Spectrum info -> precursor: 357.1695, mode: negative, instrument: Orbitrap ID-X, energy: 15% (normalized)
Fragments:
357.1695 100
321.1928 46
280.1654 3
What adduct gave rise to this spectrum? [M+Cl]-. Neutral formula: C16H26N4O3. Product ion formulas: 321.1928 C16H25N4O3-. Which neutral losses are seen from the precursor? ClH (hydrogen chloride) to 321.1928. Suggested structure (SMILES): Cc1noc(C)c1NC(=O)N1CCCC(CNC(=O)C(C)C)C1.
